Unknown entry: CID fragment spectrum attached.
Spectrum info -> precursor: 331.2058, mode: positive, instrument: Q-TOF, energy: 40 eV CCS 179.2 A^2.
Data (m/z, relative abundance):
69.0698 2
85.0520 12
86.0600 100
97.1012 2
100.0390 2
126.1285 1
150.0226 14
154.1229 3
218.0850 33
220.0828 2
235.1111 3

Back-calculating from [M+H]+, 331.2058 - 1.0073 yields a neutral mass of 330.1985 Da.
Against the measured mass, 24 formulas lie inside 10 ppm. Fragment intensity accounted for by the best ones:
C16H28ClFN4 -0.4 ppm, 98%
C14H24F2N6O +1.7 ppm, 99%
C16H30N2O3S +2.5 ppm, 99%
C17H23FN6 +5.2 ppm, 98%
C9H27FN8O2S +7.1 ppm, 81%
No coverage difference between C16H30N2O3S and C14H24F2N6O was observed; formula = C16H30N2O3S (+2.5 ppm, RDBE 3).
Explained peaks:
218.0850 C9H16NO3S+, loss of C7H15N
150.0226 C4H8NO3S+, loss of C12H23N
86.0600 C4H8NO+, loss of C12H23NO2S
85.0520 C4H7NO+, loss of C12H24NO2S
Compound: C1CCCC(NCCNC(=O)CS(=O)(=O)C2CCCC2)CC1; Formula: C16H30N2O3S
Other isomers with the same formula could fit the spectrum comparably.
